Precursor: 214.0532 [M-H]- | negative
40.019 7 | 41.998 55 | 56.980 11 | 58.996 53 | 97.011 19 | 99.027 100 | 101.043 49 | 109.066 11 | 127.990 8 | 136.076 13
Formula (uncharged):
C9H13NO3S
Formula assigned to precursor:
C9H12NO3S-
Fragmentation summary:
136.076 C8H10NO-; 109.066 C7H9O-; 101.043 C5H9S-; 99.027 C5H7S-; 97.011 C5H5S-; 58.996 C2H3S-; 56.980 C2HS-; 41.998 CNO-
Deduced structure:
O=C(O)C1CSC2(CCCC2)C(=O)N1
Title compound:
(8S)-10-OXO-6-THIA-9-AZASPIRO[4.5]DECANE-8-CARBOXYLIC ACID
Which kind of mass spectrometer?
Orbitrap ID-X
CE:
60% (normalized)
